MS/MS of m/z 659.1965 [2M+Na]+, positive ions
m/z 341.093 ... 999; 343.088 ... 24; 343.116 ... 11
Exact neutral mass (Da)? 318.1038. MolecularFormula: C16H18N2O3S. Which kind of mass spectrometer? Bruker timsTOF Pro 2. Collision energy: 20 eV. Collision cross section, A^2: 241.3.
